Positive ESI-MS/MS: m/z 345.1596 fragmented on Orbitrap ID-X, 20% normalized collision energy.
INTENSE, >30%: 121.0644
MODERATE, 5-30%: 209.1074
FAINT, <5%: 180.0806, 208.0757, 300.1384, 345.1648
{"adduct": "[M+H]+", "formula": "C22H20N2O2", "fragments": "209.1074 C14H13N2+; 121.0644 C8H9O+", "groups": "lactam; methoxy; primary amine; benzene ring", "smiles": "COc1ccc(CN2C(=O)C(N)c3ccccc3-c3ccccc32)cc1"}
